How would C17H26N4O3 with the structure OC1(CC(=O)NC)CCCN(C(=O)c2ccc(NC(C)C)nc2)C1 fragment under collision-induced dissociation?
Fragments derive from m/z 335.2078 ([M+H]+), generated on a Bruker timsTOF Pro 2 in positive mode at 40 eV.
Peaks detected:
mz: 66.034, 93.045, 96.081, 121.040, 163.087, 220.108
RelativeIntensity: 2, 6, 7, 63, 100, 2
ion: C4H4N+, C5H5N2+, C6H10N+, C6H5N2O+, C9H11N2O+, C11H14N3O2+
Collision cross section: 182.3
